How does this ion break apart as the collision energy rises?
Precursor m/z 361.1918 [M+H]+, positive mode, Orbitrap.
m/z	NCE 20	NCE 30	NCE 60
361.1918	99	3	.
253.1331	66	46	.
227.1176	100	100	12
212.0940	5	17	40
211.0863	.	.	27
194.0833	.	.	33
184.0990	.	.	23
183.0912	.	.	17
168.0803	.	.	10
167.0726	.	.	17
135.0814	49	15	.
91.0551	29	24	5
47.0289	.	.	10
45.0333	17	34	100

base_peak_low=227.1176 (C14H15N2O+); base_peak_high=45.0333 (C2H5O+)
- Which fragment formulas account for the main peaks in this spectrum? 253.1331 C16H17N2O+; 227.1176 C14H15N2O+; 212.0940 C13H12N2O+; 211.0863 C13H11N2O+; 194.0833 C13H10N2+; 184.0990 C12H12N2+; 183.0912 C12H11N2+; 168.0803 C12H10N+
- What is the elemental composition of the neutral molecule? C20H25FN2O3
- Classification: Styrenes
- Translate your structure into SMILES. CNc1ccc(C=Cc2ccc(OCCOCCOCCF)nc2)cc1
- Title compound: Flobetapir
